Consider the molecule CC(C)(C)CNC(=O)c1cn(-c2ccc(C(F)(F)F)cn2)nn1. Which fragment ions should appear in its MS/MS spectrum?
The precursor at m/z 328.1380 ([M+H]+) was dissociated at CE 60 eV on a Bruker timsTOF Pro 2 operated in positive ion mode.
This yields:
75.005;4 / 117.045;3 / 118.053;7 / 119.011;3 / 126.016;41 / 140.032;3 / 146.022;100 = C6H3F3N+ / 164.033;4 / 167.042;14 / 186.041;5 = C8H4N5O+ / 187.049;29 / 189.027;3
